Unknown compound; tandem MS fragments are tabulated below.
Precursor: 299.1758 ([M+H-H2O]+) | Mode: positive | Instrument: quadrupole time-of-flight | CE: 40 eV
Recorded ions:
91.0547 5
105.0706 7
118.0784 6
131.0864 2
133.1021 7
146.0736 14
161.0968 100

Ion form [M+H-H2O]+; neutral M computed as 299.1758 + 17.0033 = 316.1791.
Searched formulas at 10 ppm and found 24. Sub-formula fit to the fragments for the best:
C18H24N2O3 +1.3 ppm, 100%
C15H25FN2O4 -2.4 ppm, 100%
C16H29O4P -4.0 ppm, 100%
C12H25N6O2P +4.5 ppm, 100%
C11H21FN8O2 +6.1 ppm, 100%
Tied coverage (C18H24N2O3 / C16H29O4P). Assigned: C18H24N2O3 | +1.3 ppm | RDBE 8
Going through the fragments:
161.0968 C11H13O+, loss of C7H10N2O
146.0736 C10H10O+, loss of C8H13N2O
133.1021 C10H13+, loss of C8H10N2O2
118.0784 C9H10+, loss of C9H13N2O2
The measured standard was 2-[(4-tert-butylphenyl)formamido]-N-(1-hydroxypent-4-yn-2-yl)acetamide (C18H24N2O3), SMILES C#CCC(CO)NC(=O)CNC(=O)c1ccc(C(C)(C)C)cc1.
